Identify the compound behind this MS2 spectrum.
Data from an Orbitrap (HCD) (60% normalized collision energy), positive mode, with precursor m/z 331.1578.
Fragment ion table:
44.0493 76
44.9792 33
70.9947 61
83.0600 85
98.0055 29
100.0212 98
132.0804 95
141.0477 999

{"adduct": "[M+H]+", "formula": "C17H22N4OS", "smiles": "CNC(=O)C1Cc2ccccc2CN1Cc1cnc(N(C)C)s1"}
